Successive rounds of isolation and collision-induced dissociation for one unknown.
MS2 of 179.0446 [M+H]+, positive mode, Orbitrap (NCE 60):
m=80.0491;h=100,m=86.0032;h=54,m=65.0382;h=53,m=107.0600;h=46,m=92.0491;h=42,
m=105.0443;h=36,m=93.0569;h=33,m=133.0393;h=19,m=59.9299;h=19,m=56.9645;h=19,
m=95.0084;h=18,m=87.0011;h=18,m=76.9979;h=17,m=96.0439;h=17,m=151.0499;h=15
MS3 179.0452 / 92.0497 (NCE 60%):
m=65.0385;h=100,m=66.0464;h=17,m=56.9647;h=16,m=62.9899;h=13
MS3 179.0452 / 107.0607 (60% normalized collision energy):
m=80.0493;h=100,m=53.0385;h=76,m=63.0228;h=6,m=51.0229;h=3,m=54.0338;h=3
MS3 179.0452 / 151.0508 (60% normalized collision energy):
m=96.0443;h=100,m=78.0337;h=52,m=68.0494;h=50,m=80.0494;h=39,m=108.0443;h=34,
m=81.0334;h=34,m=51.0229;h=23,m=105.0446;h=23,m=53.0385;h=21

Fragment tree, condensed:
C8H7N2O3+, minus C2O3 gives C6H7N2+
C8H7N2O3+, minus CO gives C7H7N2O2+
Elemental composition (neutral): C8H6N2O3
Canonical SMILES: O=C(O)c1ccc2[nH]c(=O)[nH]c2c1
